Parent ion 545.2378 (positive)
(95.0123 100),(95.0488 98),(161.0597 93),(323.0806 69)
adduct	[M+H]+
formula	C29H36O10
rdbe	12
groups	ester, lactone, alcohol, methoxy, furan, epoxide
smiles	COC(=O)C=CC12COC(C)(C)C1C(O)C(OC(C)=O)C1(C)C2CCC2(C)C(c3ccoc3)OC(=O)C3OC321
instrument	Orbitrap ID-X
collision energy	merged NCE 20/30/60
